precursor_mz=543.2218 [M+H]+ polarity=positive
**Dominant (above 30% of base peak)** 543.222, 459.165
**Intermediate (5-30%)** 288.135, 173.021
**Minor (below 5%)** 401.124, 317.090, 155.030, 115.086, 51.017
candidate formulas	C28H29F3N4O4 (+0.8 ppm), C29H25F3N8 (-1.7 ppm), C21H35ClN10OS2 (+3.7 ppm), C18H37ClF2N4O10 (-3.9 ppm); 236 CHNOPSFCl formulas within 5 ppm
formula	C28H29F3N4O4
smiles	C1CC(Oc2ncc(-c3cc(NC(=O)c4cccc(C(F)(F)F)c4)cnc3C)cc2N2CCOCC2)CCO1
instrument	Orbitrap ID-X
collision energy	stepped or merged NCE 20/45/60
